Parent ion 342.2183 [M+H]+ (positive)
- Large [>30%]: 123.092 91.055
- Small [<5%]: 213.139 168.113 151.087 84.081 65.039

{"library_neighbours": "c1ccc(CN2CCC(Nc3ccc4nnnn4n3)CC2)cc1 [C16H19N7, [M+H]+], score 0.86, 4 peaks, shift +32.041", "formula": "C20H27N3O2", "precursor_ion": "C20H28N3O2+", "smiles": "Cc1n[nH]c(C)c1C(C)C(=O)NC1CCCC1OCc1ccccc1", "name": "N-[2-(benzyloxy)cyclopentyl]-2-(3,5-dimethyl-1H-pyrazol-4-yl)propanamide", "instrument": "Bruker timsTOF Pro 2", "collision_energy": "40 eV", "ccs": "177.8"}
